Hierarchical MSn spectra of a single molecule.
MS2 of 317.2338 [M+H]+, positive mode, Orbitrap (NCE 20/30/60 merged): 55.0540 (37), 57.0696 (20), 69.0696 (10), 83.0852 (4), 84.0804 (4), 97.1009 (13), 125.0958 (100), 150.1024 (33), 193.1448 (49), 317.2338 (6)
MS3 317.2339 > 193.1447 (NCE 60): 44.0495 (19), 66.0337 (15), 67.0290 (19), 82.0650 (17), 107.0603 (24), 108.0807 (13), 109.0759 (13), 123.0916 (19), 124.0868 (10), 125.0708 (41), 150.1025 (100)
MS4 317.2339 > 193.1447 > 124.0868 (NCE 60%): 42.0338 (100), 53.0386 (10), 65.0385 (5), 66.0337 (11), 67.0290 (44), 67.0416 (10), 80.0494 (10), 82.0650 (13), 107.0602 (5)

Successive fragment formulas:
C18H29N4O+ -(C8H12O)-> C10H17N4+ -(C4H7N)-> C6H10N3+
formula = C18H28N4O
smiles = Cc1cc(C)nc(N2CCN(C(=O)C3C(C)(C)C3(C)C)CC2)n1
